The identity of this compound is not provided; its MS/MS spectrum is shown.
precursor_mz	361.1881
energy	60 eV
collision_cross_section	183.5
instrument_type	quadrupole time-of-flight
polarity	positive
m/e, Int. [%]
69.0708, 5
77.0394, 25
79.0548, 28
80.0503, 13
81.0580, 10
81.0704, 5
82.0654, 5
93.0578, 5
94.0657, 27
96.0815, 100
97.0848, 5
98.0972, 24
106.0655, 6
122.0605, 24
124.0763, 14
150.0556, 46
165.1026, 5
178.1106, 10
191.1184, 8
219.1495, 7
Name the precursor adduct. [M+H]+
Composition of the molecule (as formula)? C18H24N4O4
Substance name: 3-{2-[5-(methoxymethyl)-1,2,4-oxadiazol-3-yl]azepane-1-carbonyl}-4,5,6,7-tetrahydro-1,2-benzoxazole
Propose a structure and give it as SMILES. COCc1nc(C2CCCCCN2C(=O)c2noc3c2CCCC3)no1
